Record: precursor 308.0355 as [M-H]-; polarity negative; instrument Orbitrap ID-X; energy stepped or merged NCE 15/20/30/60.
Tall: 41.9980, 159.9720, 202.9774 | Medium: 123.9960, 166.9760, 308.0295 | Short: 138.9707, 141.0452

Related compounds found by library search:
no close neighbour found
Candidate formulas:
C7H14F3N3O3S2 (-0.3 ppm), C14H13Cl2N3O (-2.6 ppm), C10H16NO6PS (-2.6 ppm), C11H16ClNO5S (-3.2 ppm); 38 CHNOPSFCl formulas within 5 ppm
Elemental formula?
C14H13Cl2N3O
Structure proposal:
O=C(NCCc1ccncc1)Nc1ccc(Cl)c(Cl)c1
